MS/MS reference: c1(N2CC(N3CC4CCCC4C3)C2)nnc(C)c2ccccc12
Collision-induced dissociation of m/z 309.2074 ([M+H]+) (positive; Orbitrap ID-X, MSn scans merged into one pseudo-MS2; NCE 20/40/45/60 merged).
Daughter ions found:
(309.2075, 100)
(124.1119, 40)
(198.1025, 34)
(172.0869, 20)
(143.0603, 11)
(81.0698, 7)
(150.1276, 5)
(186.1025, 5)
(95.0854, 4)
(58.0650, 4)
(130.0399, 4)
(200.1182, 3)
(136.1119, 3)
(145.0759, 3)
(67.0541, 3)
(184.0870, 3)
